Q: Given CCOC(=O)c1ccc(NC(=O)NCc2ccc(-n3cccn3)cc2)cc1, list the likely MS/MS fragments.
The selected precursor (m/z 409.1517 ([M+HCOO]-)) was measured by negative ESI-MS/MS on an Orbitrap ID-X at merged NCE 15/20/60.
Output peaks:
s (30-100%)	135.0325 [C7H5NO2-],164.0716 [C9H10NO2-],363.1446 [C20H19N4O3-]
m (5-30%)	91.0425 [C6H5N-],92.0503 [C6H6N-],136.0403 [C7H6NO2-]
w (0-5%)	44.9979 [CHO2-]
